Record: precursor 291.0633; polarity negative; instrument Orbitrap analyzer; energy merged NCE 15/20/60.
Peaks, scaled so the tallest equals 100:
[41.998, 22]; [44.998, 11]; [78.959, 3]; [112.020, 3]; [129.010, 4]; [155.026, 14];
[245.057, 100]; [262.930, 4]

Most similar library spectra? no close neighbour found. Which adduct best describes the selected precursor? [M+HCOO]-. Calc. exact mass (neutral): 246.0652. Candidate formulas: C9H11FN2O5 (-0.4 ppm), C13H6N6 (-1.2 ppm), C8H17F2O2PS (-1.6 ppm), C9H17ClF2OS (-2.3 ppm), C11H15ClO4 (-3.2 ppm); 13 CHNOPSFCl formulas within 5 ppm. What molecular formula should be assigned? C9H11FN2O5. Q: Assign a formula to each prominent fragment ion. 245.057 C9H10FN2O5-, 155.026 C6H4FN2O2-, 41.998 CNO-. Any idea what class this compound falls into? Nucleosides, nucleotides, and analogues > Pyrimidine nucleosides > Pyrimidine 2-deoxyribonucleosides. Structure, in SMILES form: O=c1[nH]c(=O)n(C2CC(O)C(CO)O2)cc1F. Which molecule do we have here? floxuridine.
